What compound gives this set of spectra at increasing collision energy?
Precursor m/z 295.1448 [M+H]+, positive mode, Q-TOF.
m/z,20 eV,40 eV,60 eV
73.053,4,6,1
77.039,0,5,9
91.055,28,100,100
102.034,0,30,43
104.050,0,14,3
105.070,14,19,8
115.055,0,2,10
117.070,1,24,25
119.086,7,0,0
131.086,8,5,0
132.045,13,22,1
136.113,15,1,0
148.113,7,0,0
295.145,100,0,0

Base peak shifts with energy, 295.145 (C18H19N2O2+) first, then 91.055 (C7H7+) at the top of the ramp.
Fragments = 136.113 C9H14N+; 132.045 C8H6NO+; 117.070 C9H9+; 115.055 C9H7+; 105.070 C8H9+; 104.050 C7H6N+; 102.034 C7H4N+; 91.055 C7H7+
Formula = C18H18N2O2
Smiles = N#Cc1cccc(OCC(=O)NCCCc2ccccc2)c1
